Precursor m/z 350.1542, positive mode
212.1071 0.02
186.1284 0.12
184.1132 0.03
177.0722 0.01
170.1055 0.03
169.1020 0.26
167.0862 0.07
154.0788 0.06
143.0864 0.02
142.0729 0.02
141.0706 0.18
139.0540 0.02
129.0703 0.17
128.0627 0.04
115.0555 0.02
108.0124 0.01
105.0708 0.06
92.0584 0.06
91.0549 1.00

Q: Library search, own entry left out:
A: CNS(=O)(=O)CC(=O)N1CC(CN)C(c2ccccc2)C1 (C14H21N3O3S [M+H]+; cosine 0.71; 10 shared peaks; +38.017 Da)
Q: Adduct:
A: [M+H]+
Q: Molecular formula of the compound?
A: C17H23N3O3S
Q: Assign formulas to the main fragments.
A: 186.1284 C13H16N+, 169.1020 C13H13+, 141.0706 C11H9+, 129.0703 C10H9+, 91.0549 C7H7+
Q: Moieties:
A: sulfonamide, urea, benzene ring, pyrrolidine
Q: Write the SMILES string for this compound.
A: CNS(=O)(=O)CCNC(=O)N1C2C=C(c3ccccc3)CC1CC2
Q: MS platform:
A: Bruker timsTOF Pro 2
Q: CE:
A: 40 eV
Q: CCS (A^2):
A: 183.3
